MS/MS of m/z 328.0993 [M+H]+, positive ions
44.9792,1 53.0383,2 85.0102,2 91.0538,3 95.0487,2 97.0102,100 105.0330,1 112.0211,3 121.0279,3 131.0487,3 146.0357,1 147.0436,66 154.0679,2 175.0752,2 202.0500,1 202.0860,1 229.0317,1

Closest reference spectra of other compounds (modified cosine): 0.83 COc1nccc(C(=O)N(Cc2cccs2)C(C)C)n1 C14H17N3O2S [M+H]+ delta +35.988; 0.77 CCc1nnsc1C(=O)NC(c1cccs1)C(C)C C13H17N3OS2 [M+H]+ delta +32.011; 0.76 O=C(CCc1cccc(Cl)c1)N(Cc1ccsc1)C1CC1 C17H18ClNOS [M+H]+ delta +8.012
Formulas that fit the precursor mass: C8H15F2N7O3S (-1.5 ppm), C16H19F2NS2 (-2.1 ppm), C18H17NO3S (-2.7 ppm), C10H19ClFN5O2S (-3.6 ppm), C15H19Cl2N3O (+4.6 ppm); 33 CHNOPSFCl formulas within 5 ppm
Molecular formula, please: C18H17NO3S
SMILES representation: CCCN(Cc1ccsc1)C(=O)c1cc(=O)c2ccccc2o1
Which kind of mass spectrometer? Orbitrap ID-X
Which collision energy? NCE 60%
